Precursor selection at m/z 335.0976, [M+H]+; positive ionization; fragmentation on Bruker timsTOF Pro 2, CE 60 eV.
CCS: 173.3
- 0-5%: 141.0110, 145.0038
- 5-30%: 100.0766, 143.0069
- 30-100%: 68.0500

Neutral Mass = 334.0896
Formula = C14H17ClF2N2O3
Smiles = c1(CNC(=O)C2CC(OC)CN2)cc(Cl)ccc1OC(F)F
